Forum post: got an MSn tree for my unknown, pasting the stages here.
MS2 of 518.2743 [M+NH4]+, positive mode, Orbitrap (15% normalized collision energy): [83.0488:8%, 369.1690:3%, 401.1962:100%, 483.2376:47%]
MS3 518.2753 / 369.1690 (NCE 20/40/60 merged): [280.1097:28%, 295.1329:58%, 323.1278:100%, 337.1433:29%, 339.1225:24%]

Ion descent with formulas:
C28H40NO8+, minus C6H15NO3 gives C22H25O5+
Write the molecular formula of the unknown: C28H36O8
What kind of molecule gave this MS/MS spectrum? Phenylpropanoids and polyketides > Tannins
From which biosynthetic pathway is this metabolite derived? Shikimates and Phenylpropanoids > Lignans > Dibenzocyclooctadienes lignans
Canonical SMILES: c12cc(OC)c(OC)c(OC)c1-c1c(cc(OC)c(OC)c1OC(=O)C(C)=CC)CC(C)C(C)(O)C2
Typical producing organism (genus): Schisandra
